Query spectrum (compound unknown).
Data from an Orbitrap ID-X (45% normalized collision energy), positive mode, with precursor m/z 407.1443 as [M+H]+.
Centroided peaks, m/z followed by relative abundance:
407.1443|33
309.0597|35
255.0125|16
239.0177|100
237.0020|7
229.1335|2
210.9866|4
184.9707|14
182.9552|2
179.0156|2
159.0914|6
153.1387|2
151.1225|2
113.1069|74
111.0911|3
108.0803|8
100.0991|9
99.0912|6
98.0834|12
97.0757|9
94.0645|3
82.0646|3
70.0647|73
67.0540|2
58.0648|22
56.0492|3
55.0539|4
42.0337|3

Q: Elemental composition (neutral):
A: C19H27BrN4O
Q: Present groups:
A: tertiary amine; aniline nitrogen; pyridine; piperidine; piperazine; aryl bromide; alkyne
Q: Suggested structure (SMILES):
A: CN1CCN(CC#CCOC2CCN(c3ccncc3Br)CC2)CC1
